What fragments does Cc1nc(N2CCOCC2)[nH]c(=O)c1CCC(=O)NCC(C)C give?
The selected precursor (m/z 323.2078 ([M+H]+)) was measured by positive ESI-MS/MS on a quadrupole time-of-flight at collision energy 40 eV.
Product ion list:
(96.045 22),
(164.082 24),
(178.098 23),
(208.109 999),
(222.125 50),
(250.120 80)
